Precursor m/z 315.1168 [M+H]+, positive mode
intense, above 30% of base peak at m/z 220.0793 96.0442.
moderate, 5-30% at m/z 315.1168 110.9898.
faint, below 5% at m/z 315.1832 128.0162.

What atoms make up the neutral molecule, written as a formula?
C17H18N2O2S
Fragmentation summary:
220.0793 C12H14NOS+; 110.9898 C5H3OS+; 96.0442 C5H6NO+
Propose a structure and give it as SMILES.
O=C(c1ccsc1)N1C2CCC1CC(Oc1cccnc1)C2
Instrument:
Orbitrap ID-X
Collision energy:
NCE 20
